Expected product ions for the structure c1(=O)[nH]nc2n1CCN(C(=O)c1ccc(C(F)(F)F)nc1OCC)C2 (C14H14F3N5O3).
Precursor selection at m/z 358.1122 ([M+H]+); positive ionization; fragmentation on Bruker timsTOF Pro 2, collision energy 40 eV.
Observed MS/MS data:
[190.012, 100] [141.078, 12] [218.043, 9] [162.017, 5] [208.022, 4] [140.069, 3] [114.015, 2]
